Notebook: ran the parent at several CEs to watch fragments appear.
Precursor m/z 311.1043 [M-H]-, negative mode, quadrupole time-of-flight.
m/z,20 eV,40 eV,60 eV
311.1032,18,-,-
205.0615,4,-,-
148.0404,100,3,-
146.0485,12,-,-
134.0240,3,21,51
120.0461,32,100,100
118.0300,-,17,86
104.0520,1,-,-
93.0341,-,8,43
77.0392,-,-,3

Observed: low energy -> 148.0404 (C8H6NO2-) base peak; high energy -> 120.0461 (C7H6NO-) base peak.
1. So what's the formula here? C17H16N2O4
2. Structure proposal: COc1ccccc1CNC(=O)Cn1c(=O)oc2ccccc21
